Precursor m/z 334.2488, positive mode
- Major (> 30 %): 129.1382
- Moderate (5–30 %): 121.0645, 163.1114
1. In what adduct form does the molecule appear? [M+H]+
2. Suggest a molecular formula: C19H31N3O2
3. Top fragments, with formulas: 163.1114 C11H15O+, 129.1382 C7H17N2+, 121.0645 C8H9O+
4. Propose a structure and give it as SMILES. CC(C)Oc1ccc(C(C)NC(=O)N2CCN(C(C)C)CC2)cc1
5. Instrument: Orbitrap ID-X
6. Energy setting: 20% (normalized)
